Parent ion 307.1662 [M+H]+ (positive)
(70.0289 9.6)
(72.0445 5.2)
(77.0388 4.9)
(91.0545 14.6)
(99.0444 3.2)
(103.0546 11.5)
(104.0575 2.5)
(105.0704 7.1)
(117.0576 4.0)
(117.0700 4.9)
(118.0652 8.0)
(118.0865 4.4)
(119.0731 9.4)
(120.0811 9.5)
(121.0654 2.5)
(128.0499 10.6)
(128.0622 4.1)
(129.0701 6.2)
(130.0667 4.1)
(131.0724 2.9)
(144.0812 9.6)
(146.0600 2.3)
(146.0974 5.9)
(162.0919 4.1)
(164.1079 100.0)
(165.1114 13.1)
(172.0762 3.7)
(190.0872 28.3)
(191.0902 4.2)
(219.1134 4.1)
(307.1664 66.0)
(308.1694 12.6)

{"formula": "C16H22N2O4", "smiles": "O=C(NCC1COCCO1)N1CCOC(c2ccccc2)C1", "instrument": "Bruker timsTOF Pro 2", "collision_energy": "20/40/60 eV combined", "ccs": "174.6"}
